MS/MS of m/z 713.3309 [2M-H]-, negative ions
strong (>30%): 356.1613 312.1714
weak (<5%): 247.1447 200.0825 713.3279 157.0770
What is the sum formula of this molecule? C19H23N3O4. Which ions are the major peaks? 356.1613 C19H22N3O4-; 312.1714 C18H22N3O2-; 200.0825 C11H10N3O-. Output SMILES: Cc1c(C(=O)O)cnn1-c1ccc(C(=O)NCC2CCCCC2O)cc1. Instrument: Bruker timsTOF Pro 2. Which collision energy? 20/40/60 eV combined. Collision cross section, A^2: 273.8.
